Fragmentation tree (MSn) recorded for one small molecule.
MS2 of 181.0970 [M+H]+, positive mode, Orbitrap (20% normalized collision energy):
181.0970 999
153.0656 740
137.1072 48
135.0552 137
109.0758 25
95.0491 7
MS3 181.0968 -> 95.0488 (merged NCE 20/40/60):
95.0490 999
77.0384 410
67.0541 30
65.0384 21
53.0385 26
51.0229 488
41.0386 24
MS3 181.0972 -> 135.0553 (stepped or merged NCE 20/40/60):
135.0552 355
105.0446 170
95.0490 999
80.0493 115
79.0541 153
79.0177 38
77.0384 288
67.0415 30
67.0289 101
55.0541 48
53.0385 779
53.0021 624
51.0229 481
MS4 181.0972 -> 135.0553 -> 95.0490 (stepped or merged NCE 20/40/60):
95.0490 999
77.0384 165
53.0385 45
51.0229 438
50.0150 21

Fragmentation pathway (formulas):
C9H13N2O2+ -(C2H6O)-> C7H7N2O+ -(CN2)-> C6H7O+
FORMULA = C9H12N2O2
SMILES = C(=O)(O)c1cc(C2CC2)nn1CC
